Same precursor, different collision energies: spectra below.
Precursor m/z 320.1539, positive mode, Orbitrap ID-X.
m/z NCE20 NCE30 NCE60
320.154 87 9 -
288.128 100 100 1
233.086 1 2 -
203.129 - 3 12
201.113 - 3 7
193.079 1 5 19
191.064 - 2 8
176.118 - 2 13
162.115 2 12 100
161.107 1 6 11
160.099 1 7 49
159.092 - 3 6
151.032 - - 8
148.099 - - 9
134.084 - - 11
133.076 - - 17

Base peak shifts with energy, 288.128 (C14H18N5S+) first, then 162.115 (C10H14N2+) at the top of the ramp.
Precursor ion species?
[M+H]+
Which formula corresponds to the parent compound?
C15H21N5OS
SMILES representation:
C1CCN(c2cc(CNc3nc(C(C)OC)ns3)ccn2)C1
